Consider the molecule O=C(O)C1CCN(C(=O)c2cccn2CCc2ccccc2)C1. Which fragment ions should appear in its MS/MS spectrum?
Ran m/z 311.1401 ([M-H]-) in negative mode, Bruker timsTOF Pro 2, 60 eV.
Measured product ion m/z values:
strong (>30%): 109.0395 [C5H5N2O-]
medium (5-30%): 91.0288 [C5H3N2-] 121.0402 [C6H5N2O-] 66.0338 [C4H4N-]
CCS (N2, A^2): 186.1
